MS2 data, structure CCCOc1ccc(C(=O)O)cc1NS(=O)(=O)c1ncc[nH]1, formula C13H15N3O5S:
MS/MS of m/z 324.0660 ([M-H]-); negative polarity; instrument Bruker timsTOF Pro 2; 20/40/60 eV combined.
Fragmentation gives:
high (> 30 %):
324.0662, 264.0090
mid (5–30 %):
129.9837, 130.9915, 237.0218, 82.0182, 173.0594, 156.0568
Ion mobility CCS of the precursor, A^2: 163.4
